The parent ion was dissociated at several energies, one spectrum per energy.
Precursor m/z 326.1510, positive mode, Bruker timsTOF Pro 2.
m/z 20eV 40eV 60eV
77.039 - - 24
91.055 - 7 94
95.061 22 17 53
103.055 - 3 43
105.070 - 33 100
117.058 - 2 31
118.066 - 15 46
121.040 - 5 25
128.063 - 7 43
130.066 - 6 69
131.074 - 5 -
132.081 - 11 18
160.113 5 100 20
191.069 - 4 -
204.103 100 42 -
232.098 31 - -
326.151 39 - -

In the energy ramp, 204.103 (C12H14NO2+) starts as the base peak and 105.070 (C8H9+) ends as it.
adduct: [M+H]+
fragments: 232.098 C13H14NO3+; 204.103 C12H14NO2+; 160.113 C11H14N+; 132.081 C9H10N+; 130.066 C9H8N+; 128.063 C10H8+; 121.040 C6H5N2O+; 118.066 C8H8N+
formula: C18H19N3O3
name: 2-(2-oxo-1,3-oxazinan-3-yl)-3-phenyl-N-(pyridin-4-yl)propanamide
smiles: c1cccc(CC(C(=O)Nc2ccncc2)N2CCCOC2=O)c1
